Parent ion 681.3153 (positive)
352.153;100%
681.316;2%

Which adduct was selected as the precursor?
[2M+Na]+
Enter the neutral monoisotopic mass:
329.1627
Molecular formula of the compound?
C19H23NO4
Instrument:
Bruker timsTOF Pro 2
Which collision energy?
stepped 20/40/60 eV
CCS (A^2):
261.1
